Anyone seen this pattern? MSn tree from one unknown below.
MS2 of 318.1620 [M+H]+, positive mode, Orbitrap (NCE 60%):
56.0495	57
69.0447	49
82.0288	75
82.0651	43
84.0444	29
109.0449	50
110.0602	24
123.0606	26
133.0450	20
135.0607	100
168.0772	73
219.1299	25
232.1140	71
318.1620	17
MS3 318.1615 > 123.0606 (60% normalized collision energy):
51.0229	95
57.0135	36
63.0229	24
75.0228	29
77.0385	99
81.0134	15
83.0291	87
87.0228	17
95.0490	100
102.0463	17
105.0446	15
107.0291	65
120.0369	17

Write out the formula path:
C17H21FN3O2+ -(C9H13N3O2)-> C8H8F+
FORMULA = C17H20FN3O2
SMILES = Cn1c(N2CCC(c3cccc(F)c3)CC2)cc(=O)n(C)c1=O
